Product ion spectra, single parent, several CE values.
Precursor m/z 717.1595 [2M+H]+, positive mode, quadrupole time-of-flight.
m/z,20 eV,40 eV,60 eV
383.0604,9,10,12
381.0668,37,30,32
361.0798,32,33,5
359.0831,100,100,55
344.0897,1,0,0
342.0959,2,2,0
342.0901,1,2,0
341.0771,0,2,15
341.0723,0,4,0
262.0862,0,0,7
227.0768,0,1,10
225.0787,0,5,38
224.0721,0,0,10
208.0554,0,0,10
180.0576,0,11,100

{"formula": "C15H19ClN2O4S", "smiles": "CC(C(=O)NC1CCCN(c2ccccc2Cl)C1=O)S(C)(=O)=O"}
